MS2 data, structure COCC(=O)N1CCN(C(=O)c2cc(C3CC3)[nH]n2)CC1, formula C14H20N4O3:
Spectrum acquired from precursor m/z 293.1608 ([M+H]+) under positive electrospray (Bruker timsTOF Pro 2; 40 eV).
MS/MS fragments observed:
big peaks [>30%] at m/z 135.056.
mid-size peaks [5-30%] at m/z 77.039 / 99.093.
small peaks [<5%] at m/z 159.113 / 116.072 / 178.100.
CCS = 171.4
